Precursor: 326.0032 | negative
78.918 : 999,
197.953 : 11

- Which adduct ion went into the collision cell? [M-H]-
- Which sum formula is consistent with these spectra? C13H14BrNO4
- Give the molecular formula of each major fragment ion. 78.918 Br-
- Which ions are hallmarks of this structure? 78.918 = bromide
- Compound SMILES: c1(Br)cc(CNC(=O)C2(C(=O)O)CC2)ccc1OC
- Which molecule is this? 1-{[(3-bromo-4-methoxyphenyl)methyl]carbamoyl}cyclopropane-1-carboxylic acid
- Instrument: Bruker timsTOF Pro 2
- Collision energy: 60 eV
- CCS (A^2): 185.1
